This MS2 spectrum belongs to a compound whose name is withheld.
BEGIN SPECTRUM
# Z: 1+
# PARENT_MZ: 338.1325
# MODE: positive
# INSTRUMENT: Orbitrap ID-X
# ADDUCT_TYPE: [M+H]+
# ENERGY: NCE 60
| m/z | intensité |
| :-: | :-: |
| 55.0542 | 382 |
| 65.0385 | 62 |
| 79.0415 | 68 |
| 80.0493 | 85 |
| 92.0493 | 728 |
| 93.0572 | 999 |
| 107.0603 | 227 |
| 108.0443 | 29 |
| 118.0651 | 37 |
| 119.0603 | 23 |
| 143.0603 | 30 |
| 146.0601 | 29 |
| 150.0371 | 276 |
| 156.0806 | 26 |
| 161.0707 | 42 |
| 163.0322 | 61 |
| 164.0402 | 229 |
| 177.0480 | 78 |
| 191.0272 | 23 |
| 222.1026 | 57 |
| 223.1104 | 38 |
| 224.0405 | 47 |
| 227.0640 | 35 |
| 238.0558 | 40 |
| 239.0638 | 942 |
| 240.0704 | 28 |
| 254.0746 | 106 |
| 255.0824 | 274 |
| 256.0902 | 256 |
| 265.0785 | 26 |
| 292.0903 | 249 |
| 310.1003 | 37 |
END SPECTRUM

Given [M+H]+, one obtains M = 338.1325 - 1.0073 = 337.1252 Da.
Accurate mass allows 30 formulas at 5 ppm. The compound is C19H19N3OS (+1.0 ppm, 12 rings plus double bonds).
Product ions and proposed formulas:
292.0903 C17H14N3S+, loss of C2H6O
256.0902 C14H14N3S+, loss of C5H6O
239.0638 C14H11N2S+, loss of C5H9NO
150.0371 C8H8NS+, loss of C11H12N2O
93.0572 C6H7N+, loss of C13H13N2OS
92.0493 C6H6N+, loss of C13H14N2OS
55.0542 C4H7+, loss of C15H13N3OS
For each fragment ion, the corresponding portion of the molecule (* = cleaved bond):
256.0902 *N(Cc1cccnc1)c1nc2c(C)cccc2s1
150.0371 *c1nc2c(C)cccc2s1
93.0572 *Cc1cccnc1
92.0493 *Cc1cccnc1
All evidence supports C19H19N3OS with the connectivity Cc1cccc2sc(N(Cc3cccnc3)C(=O)C3CCC3)nc12.
